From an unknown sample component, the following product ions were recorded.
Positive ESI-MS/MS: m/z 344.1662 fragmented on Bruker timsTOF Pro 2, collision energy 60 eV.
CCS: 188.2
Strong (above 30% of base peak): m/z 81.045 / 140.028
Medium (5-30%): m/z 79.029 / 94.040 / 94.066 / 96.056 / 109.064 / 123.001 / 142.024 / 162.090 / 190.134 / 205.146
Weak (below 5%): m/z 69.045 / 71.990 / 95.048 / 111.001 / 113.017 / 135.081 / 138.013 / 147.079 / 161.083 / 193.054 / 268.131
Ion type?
[M+H]+
Candidate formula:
C16H21N7S
Predicted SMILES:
n1c(C)c(CCCC)c(C)n2nc(SCc3nccc(N)n3)nc12
Record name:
2-[({6-butyl-5,7-dimethyl-[1,2,4]triazolo[1,5-a]pyrimidin-2-yl}sulfanyl)methyl]pyrimidin-4-amine
